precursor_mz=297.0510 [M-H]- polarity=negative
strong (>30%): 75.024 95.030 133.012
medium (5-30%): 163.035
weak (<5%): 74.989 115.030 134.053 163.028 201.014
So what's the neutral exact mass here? 298.0576
Which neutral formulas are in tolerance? C8H13ClF2N6S (+1.3 ppm), C16H11FN2OS (+2.2 ppm), C18H9F3O (-7.6 ppm), C7H14F4N2O4S (-9.3 ppm); 63 CHNOPSFCl formulas within 10 ppm
Which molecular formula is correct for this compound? C16H11FN2OS
Major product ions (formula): 95.030 C6H4F-; 75.024 C6H3-
Annotation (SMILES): c1(-c2ccccc2)csc(NC(=O)c2ccccc2F)n1
Instrument: Bruker timsTOF Pro 2
Which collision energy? 60 eV
Collision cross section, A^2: 170.3
